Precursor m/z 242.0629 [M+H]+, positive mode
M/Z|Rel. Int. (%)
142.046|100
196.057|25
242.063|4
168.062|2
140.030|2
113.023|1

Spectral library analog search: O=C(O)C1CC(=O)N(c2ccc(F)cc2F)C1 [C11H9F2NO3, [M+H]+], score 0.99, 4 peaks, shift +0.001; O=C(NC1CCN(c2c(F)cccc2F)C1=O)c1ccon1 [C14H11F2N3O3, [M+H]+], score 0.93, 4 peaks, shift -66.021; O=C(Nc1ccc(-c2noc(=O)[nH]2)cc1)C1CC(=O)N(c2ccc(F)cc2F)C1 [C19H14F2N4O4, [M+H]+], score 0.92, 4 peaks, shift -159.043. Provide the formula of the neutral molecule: C11H9F2NO3. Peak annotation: 196.057 C10H8F2NO+, 142.046 C7H6F2N+. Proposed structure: O=C(O)C1CC(=O)N(c2c(F)cccc2F)C1. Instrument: Orbitrap ID-X. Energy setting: NCE 30.
